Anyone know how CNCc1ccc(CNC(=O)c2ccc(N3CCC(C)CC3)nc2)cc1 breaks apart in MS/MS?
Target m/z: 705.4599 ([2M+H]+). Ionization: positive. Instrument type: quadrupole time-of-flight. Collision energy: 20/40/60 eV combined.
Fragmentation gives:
         m/z    intensità assegnazione
    177.1392            4    C11H17N2+
    203.1186           40   C12H15N2O+
    322.1929           66   C20H24N3O+
    353.2347          100   C21H29N4O+
CCS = 273.5
